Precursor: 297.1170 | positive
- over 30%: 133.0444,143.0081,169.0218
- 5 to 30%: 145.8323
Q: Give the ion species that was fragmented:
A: [M+H]+
Q: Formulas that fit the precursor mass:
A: C15H18ClFN2O (+1.9 ppm), C12H19ClF2N2O2 (-2.0 ppm), C7H16F4N4O4 (-3.5 ppm), C8H15ClF2N8 (+7.1 ppm), C12H16N4O5 (-7.9 ppm); 34 CHNOPSFCl formulas within 10 ppm
Q: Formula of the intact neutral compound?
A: C15H18ClFN2O
Q: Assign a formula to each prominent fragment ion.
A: 169.0218 C9H7ClF+, 133.0444 C9H6F+
Q: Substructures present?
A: amide, primary amine, benzene ring, pyrrolidine, aryl fluoride, aryl chloride
Q: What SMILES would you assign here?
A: NCC1CCCN1C(=O)C1CC1c1c(F)cccc1Cl
Q: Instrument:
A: Bruker timsTOF Pro 2
Q: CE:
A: 40 eV
Q: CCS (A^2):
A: 163.6
